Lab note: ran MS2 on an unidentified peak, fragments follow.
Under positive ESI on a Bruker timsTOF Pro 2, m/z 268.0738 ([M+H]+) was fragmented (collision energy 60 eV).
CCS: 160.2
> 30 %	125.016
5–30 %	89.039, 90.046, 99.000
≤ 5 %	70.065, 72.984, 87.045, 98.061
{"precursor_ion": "C13H15ClNO3+", "formula": "C13H14ClNO3", "rdbe": "7", "smiles": "O=C(O)C1CCN(C(=O)Cc2cccc(Cl)c2)C1", "name": "1-[2-(3-chlorophenyl)acetyl]pyrrolidine-3-carboxylic acid"}
